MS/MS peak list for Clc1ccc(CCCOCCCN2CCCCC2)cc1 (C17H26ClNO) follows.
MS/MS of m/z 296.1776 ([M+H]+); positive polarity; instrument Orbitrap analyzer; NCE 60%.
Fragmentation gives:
> 30 %: 98.0960 [C6H12N+]
5–30 %: 126.1273 [C8H16N+]	125.0149 [C7H6Cl+]	70.0648 [C4H8N+]	55.0540 [C4H7+]
≤ 5 %: 84.0804 [C5H10N+]
